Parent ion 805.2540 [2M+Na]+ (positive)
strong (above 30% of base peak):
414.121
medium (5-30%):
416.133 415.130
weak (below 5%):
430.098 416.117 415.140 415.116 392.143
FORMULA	C22H18FN3O3
INSTRUMENT	Bruker timsTOF Pro 2
COLLISION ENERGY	20 eV
